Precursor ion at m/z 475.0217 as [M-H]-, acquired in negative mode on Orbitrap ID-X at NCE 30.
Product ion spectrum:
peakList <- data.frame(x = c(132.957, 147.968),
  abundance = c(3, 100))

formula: C16H14F6N2O4S2
smiles: O=S(=O)(NC(c1ccccc1)C(NS(=O)(=O)C(F)(F)F)c1ccccc1)C(F)(F)F
